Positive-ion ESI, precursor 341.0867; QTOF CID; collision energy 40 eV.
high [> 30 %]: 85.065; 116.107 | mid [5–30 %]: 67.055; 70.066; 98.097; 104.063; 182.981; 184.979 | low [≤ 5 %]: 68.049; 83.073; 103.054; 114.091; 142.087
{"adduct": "[M+H]+", "formula": "C15H21BrN2O2", "smiles": "CC(NC(=O)N(C)CC1CCCO1)c1ccc(Br)cc1"}
